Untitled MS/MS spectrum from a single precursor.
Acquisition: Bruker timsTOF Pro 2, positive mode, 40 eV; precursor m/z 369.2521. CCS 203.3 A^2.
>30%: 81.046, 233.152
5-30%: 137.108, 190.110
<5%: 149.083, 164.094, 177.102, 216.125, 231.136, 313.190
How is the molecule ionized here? [M+H]+
Calculate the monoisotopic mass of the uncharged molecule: 368.2437
Key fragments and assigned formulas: 233.152 C11H17N6+, 216.125 C11H14N5+, 190.110 C9H12N5+, 137.108 C8H13N2+, 81.046 C4H5N2+
What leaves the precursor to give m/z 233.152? C8H12N2
Candidate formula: C19H28N8
What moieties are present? tertiary amine, piperazine, pyrazole, pyrimidine
SMILES: Cc1nc(N2CCN(Cc3cnn(C(C)(C)C)c3)CC2)c2cnn(C)c2n1
